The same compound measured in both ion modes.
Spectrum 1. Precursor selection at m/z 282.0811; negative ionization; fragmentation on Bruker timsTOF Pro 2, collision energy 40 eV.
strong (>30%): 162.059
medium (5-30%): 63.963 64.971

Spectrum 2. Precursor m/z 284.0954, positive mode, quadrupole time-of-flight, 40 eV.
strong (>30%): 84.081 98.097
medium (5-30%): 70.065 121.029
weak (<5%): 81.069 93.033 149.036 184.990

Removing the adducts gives 283.0884 from 282.0811 as [M-H]-, 283.0881 from 284.0954 as [M+H]+.
Suggest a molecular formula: C13H17NO4S
What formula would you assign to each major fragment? from the [M+H]+ precursor, 121.029 C7H5O2+, 98.097 C6H12N+, 84.081 C5H10N+, 70.065 C4H8N+
SMILES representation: C1CCC(C)CN1S(=O)(=O)c1cccc(C(=O)O)c1
